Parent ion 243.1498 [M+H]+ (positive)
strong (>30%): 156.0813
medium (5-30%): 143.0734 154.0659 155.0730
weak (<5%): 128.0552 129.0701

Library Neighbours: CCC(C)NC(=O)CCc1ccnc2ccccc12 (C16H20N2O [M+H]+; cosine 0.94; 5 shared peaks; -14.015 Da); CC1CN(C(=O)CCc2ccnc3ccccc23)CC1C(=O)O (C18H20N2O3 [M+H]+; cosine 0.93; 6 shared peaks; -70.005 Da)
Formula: C15H18N2O
Smiles: c1cccc2nccc(CCC(=O)NCCC)c12
Instrument: Bruker timsTOF Pro 2
Collision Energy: 40 eV
Ccs: 159.2
